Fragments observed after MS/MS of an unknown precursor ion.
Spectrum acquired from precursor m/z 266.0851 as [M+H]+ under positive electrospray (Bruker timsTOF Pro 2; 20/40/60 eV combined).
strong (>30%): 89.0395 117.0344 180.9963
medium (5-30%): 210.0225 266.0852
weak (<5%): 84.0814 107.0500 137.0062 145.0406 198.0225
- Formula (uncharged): C13H15NO3S
- Tentative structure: c1(S(=O)(=O)N2CC(CC)C2)cccc2ccoc12
